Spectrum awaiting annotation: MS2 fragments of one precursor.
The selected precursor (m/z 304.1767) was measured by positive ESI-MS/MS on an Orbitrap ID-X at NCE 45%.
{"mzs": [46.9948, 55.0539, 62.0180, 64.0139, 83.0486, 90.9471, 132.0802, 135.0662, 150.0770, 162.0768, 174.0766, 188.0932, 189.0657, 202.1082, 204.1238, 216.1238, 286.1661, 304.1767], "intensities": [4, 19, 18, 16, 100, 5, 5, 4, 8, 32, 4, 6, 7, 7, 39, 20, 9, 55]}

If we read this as [M+H]+, the neutral should be 304.1767 - 1.0073 = 303.1694 Da.
5 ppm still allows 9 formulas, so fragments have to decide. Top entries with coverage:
C15H21N5O2 -0.3 ppm, 86%
C15H29NOS2 +1.2 ppm, 50%
C14H25NO6 +4.1 ppm, 39%
C12H22FN5O3 -4.1 ppm, 45%
Note: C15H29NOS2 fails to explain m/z 204.1238, but C15H21N5O2 accounts for it as C10H14N5+.
Consensus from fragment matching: C15H21N5O2 (-0.3 ppm error, RDBE 8).
Here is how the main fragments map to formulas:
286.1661 C15H20N5O+, loss of water (H2O)
216.1238 C11H14N5+, loss of C4H8O2
204.1238 C10H14N5+, loss of C5H8O2
162.0768 C7H8N5+, loss of C8H14O2
150.0770 C6H8N5+, loss of C9H14O2
83.0486 C5H7O+, loss of C10H15N5O
55.0539 C4H7+, loss of C11H15N5O2
Spectrum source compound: C1N(c2ncnc3c2cnn3C)CC(C)(C)OC12CCOC2, C15H21N5O2.
